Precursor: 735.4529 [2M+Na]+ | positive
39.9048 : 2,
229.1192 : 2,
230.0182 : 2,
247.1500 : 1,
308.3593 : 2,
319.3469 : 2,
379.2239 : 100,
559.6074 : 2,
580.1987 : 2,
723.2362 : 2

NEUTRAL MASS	356.2325
FORMULA	C19H28N6O
GROUPS	amide; piperidine; pyrazole; pyrimidine
SMILES	CCc1c(C(=O)N2CCCC(c3ccnc(N)n3)C2)cnn1CC(C)C
INSTRUMENT	Bruker timsTOF Pro 2
COLLISION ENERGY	60 eV
CCS	271.0
